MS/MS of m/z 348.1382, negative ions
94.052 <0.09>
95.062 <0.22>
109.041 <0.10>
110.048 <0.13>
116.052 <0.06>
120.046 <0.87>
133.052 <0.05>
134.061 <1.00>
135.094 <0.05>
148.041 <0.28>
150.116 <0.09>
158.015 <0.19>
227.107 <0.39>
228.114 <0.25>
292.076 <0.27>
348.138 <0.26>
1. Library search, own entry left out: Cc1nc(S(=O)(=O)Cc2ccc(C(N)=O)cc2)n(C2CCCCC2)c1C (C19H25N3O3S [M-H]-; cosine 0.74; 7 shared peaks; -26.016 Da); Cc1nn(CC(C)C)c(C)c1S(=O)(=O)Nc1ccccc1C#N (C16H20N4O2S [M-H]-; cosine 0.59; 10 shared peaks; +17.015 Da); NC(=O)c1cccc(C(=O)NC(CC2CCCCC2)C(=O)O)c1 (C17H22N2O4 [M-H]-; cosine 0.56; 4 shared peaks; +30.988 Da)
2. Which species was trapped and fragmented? [M-H]-
3. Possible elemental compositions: C11H24N7O2PS (+1.4 ppm), C17H23N3O3S (-1.5 ppm), C14H21F2N3O5 (+1.6 ppm), C11H26Cl2FN5O2 (+2.1 ppm); 62 CHNOPSFCl formulas within 10 ppm
4. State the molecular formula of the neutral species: C17H23N3O3S
5. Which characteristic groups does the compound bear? amide; sulfone; benzene ring; imidazole
6. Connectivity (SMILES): Cc1nc(S(=O)(=O)Cc2ccc(C(N)=O)cc2)n(CC(C)C)c1C
7. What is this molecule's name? 4-({[4,5-dimethyl-1-(2-methylpropyl)-1H-imidazol-2-yl]sulfonyl}methyl)benzamide
8. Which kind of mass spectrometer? Bruker timsTOF Pro 2
9. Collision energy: 40 eV
10. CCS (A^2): 187.9
